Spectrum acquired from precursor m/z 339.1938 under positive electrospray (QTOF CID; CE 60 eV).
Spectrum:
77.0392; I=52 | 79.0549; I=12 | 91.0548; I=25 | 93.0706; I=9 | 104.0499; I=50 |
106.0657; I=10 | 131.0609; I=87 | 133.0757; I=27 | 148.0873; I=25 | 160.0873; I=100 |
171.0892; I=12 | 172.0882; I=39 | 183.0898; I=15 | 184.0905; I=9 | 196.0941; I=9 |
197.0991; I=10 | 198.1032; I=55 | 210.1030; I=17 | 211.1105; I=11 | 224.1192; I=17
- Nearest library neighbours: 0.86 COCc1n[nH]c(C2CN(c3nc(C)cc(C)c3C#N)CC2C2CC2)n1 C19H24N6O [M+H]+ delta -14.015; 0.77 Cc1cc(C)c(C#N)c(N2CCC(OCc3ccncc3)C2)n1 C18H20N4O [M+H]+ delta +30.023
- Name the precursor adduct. [M+H]+
- Molecular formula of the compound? C18H22N6O
- Structure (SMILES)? Cc1cc(C)c(C#N)c(N2CCC(C3CC3)C2c2n[nH]c(=O)n2C)n1
